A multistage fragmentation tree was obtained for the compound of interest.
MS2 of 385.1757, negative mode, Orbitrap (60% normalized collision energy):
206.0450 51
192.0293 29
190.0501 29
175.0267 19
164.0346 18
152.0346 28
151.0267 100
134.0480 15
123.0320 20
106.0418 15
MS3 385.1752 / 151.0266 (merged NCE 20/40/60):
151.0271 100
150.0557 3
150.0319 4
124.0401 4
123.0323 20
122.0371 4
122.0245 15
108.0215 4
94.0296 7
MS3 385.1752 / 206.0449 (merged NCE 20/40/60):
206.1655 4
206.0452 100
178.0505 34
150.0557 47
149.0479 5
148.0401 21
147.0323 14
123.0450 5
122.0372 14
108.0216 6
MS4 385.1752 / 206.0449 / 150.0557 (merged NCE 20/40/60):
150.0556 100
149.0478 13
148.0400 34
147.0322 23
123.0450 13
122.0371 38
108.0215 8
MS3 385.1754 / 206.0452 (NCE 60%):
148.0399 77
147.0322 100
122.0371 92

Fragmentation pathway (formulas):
C21H25N2O5-, minus C14H20NO2 gives C7H5NO3-
C21H25N2O5-, minus C11H17NO gives C10H8NO4-, minus C2O2 gives C8H8NO2-
Question: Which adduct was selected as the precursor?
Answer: [M-H]-
Question: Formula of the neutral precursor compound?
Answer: C21H26N2O5
Question: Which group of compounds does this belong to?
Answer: Organoheterocyclic compounds > Benzoxazines > Benzoxazinones
Question: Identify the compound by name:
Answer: Olodaterol
Question: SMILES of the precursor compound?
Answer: COc1ccc(CC(C)(C)NCC(O)c2cc(O)cc3c2OCC(=O)N3)cc1
